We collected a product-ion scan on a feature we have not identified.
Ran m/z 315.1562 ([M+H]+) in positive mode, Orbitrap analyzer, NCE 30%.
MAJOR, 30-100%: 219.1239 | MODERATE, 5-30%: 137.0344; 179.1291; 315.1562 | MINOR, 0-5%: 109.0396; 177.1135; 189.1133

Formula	C15H18N6O2
Smiles	O=C(COc1ncccn1)NCc1nccc(N2CCCC2)n1
